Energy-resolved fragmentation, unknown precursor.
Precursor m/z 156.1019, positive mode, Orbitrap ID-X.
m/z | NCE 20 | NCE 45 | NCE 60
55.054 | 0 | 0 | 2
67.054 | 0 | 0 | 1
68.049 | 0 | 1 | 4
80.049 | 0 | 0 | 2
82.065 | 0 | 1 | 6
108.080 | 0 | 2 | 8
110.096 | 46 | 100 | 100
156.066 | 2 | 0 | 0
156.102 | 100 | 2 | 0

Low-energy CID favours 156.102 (C8H14NO2+), whereas high-energy CID favours 110.096 (C7H12N+).
1. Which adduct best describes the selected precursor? [M+H]+
2. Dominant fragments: 110.096 C7H12N+
3. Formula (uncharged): C8H13NO2
4. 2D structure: O=C(O)C12CCCN1CCC2
